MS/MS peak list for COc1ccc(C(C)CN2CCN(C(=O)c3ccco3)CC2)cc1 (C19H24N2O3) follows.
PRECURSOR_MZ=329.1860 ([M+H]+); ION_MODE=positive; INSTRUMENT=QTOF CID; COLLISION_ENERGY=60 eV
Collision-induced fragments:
{77.0385 | 11 (C6H5+); 78.0458 | 7 (C6H6+); 91.0544 | 39 (C7H7+); 95.0131 | 5 (C5H3O2+); 106.0416 | 3 (C7H6O+); 109.0650 | 3 (C7H9O+); 115.0545 | 3 (C9H7+); 119.0493 | 4 (C8H7O+); 121.0651 | 100 (C8H9O+); 134.0730 | 5 (C9H10O+)}
Collision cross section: 181.6
